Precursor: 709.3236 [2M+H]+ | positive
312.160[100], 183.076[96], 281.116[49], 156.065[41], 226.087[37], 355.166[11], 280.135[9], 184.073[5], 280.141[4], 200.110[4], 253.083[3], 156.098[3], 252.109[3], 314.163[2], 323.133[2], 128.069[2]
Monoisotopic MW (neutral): 354.1580
Which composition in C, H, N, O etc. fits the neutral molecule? C20H22N2O4
Peak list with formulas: 312.160 C19H22NO3+, 281.116 C18H17O3+, 226.087 C14H12NO2+, 183.076 C8H11N2O3+, 156.065 C7H10NO3+
Which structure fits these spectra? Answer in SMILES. CCOc1ccc2ccccc2c1C1NC(=O)N(C)C(C)=C1C(=O)OC
Instrument: Bruker timsTOF Pro 2
Energy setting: 40 eV
CCS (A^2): 251.1
